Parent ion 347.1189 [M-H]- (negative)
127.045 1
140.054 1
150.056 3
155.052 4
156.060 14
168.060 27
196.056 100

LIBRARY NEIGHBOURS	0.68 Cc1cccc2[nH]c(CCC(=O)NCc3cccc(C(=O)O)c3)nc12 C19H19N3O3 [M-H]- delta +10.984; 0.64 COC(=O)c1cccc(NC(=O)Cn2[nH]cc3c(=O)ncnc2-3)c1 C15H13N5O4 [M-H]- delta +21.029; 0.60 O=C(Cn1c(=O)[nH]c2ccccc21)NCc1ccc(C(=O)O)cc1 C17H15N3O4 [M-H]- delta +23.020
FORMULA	C16H20N4O3S
FRAGMENTS	196.056 C8H10N3OS-, 168.060 C7H10N3S-, 156.060 C6H10N3S-, 150.056 C8H8NO2-
SMILES	C(=O)(NC(=O)CSc1n[nH]c(C(C)(C)C)n1)c1ccc(OC)cc1
NAME	N-{2-[(5-tert-butyl-1H-1,2,4-triazol-3-yl)sulfanyl]acetyl}-4-methoxybenzamide
INSTRUMENT	Bruker timsTOF Pro 2
COLLISION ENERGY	20/40/60 eV combined
CCS	185.3
